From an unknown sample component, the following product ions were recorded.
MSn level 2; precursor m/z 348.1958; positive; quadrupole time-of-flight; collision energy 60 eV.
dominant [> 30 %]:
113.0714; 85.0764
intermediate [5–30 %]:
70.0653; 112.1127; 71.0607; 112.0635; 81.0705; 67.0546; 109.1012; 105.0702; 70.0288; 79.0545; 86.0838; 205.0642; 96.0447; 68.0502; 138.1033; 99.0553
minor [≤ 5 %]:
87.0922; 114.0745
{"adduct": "[M+H]+", "neutral_mass": "347.1879", "precursor_ion": "C15H30N3O4S+", "fragments": "113.0714 C5H9N2O+, 112.1127 C7H14N+, 112.0635 C5H8N2O+, 85.0764 C4H9N2+, 81.0705 C6H9+, 71.0607 C3H7N2+, 70.0653 C4H8N+, 67.0546 C5H7+", "formula": "C15H29N3O4S", "smiles": "CCS(=O)(=O)N1CCN(C(=O)NC2CC(C)(C)OC2(C)C)CC1"}
